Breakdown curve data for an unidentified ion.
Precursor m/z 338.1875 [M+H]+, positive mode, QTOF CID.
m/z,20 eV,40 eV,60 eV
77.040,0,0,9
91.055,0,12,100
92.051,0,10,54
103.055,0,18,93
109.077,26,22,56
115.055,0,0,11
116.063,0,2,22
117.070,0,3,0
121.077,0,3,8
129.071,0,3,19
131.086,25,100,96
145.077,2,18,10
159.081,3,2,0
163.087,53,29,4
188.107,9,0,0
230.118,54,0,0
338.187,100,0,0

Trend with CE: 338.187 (C20H24N3O2+) dominant early, 91.055 (C7H7+) dominant late.
Question: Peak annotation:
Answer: 230.118 C14H16NO2+, 163.087 C9H11N2O+, 145.077 C9H9N2+, 131.086 C10H11+, 129.071 C10H9+, 116.063 C9H8+, 115.055 C9H7+, 109.077 C6H9N2+
Question: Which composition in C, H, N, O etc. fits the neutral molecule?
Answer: C20H23N3O2
Question: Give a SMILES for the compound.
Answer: Cc1cccc(NC(=O)CCNC(=O)C2(c3ccccc3)CCC2)n1
